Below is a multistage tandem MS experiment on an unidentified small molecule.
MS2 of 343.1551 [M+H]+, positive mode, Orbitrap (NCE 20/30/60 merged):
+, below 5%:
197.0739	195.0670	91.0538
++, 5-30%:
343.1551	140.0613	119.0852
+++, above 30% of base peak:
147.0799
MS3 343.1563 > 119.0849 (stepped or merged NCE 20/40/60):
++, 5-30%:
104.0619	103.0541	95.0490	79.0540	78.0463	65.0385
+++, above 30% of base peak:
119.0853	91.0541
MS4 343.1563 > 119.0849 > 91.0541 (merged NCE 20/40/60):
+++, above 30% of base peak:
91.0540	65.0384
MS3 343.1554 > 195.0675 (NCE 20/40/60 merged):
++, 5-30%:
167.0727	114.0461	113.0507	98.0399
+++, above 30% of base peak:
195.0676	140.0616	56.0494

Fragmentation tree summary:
C18H20FN4O2+ -(C9H9FN4O2)-> C9H11+ -(C2H4)-> C7H7+
C18H20FN4O2+ -(C10H12O)-> C8H8FN4O+
{"formula": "C18H19FN4O2", "smiles": "Cc1cc(C)c(C(=O)N2CCN(c3ncc(F)cn3)C(=O)C2)c(C)c1"}
